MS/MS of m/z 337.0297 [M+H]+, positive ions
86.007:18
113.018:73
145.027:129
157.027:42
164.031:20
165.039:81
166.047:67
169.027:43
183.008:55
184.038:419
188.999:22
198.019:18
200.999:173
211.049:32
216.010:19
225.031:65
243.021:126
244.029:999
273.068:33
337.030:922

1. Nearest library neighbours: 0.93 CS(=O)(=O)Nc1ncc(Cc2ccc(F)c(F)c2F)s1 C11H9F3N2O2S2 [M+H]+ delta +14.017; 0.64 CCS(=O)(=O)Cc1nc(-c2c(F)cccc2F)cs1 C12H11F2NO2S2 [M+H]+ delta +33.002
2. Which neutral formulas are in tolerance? C9H8Cl2F2N8 (+2.1 ppm), C12H11F3N2O2S2 (+3.0 ppm), C10H2F6N6O (+8.9 ppm), C16H14Cl2N2S (-9.1 ppm), C13H8F4O6 (-9.8 ppm); 117 CHNOPSFCl formulas within 10 ppm
3. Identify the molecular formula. C12H11F3N2O2S2
4. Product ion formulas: 243.021 C10H6F3N2S+
5. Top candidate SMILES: CCS(=O)(=O)Nc1ncc(Cc2ccc(F)c(F)c2F)s1
6. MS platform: Bruker timsTOF Pro 2
7. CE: 20/40/60 eV combined
8. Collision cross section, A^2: 171.9
